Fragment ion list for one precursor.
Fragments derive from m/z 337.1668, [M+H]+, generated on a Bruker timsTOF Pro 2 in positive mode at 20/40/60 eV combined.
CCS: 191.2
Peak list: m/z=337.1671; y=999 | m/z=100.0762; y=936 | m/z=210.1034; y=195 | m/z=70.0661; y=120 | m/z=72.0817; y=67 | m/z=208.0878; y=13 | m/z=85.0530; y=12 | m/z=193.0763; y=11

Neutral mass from [M+H]+: 337.1668 - 1.0073 = 336.1595 Da.
Taking C19H20N4O2 from the 43 candidates at 10 ppm (+2.7 ppm error, RDBE 12).
Fragment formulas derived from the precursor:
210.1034 C13H12N3+, loss of C6H9NO2
100.0762 C5H10NO+, loss of C14H11N3O; methylene-morpholinium
72.0817 C4H10N+, loss of C15H11N3O2
70.0661 C4H8N+, loss of C15H13N3O2
Parts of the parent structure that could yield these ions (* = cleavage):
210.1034 *Nc1ccc(-n2ncc3ccccc32)cc1
100.0762 *C1CN(C)CCO1
72.0817 *CCN(C)C*
70.0661 *CCN(C)C*
We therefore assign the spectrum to CN1CCOC(C(=O)Nc2ccc(-n3ncc4ccccc43)cc2)C1, a compound of formula C19H20N4O2.
